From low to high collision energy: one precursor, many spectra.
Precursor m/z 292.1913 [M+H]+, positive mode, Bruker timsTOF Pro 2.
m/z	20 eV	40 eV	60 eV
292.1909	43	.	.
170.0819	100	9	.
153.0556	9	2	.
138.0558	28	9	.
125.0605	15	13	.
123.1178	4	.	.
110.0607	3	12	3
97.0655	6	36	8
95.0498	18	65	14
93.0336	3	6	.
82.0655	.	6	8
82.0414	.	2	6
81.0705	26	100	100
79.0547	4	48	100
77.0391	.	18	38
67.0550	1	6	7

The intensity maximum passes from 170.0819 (C8H12NO3+) at low energy to 79.0547 (C6H7+) at high energy.
fragments	170.0819 C8H12NO3+; 138.0558 C7H8NO2+; 125.0605 C7H9O2+; 110.0607 C6H8NO+; 97.0655 C6H9O+; 95.0498 C6H7O+; 81.0705 C6H9+; 79.0547 C6H7+
formula	C17H25NO3
smiles	COC(=O)C12CC(C(=O)NC(C3CCC3)C3CCC3)(C1)C2
